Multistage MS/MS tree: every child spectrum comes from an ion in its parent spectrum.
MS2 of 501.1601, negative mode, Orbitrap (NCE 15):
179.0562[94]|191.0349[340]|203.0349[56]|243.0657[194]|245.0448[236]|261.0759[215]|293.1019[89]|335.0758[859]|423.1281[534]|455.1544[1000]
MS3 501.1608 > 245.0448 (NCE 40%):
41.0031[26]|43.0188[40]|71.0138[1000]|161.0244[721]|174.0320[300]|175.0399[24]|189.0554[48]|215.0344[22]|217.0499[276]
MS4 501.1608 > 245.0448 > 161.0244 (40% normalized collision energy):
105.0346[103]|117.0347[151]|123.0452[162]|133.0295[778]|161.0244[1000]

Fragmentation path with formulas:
C22H29O13- -(C9H20O8)-> C13H9O5- -(C4H4O2)-> C9H5O3-
Question: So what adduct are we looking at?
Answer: [M+HCOO]-
Question: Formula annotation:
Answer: C21H28O11
Question: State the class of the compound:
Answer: Fatty Acyls / Fatty acyl glycosides
Question: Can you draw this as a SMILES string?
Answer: CC(C)(O)C(O)C(OC1OC(CO)C(O)C(O)C1O)c1cc2ccc(=O)oc2cc1OC
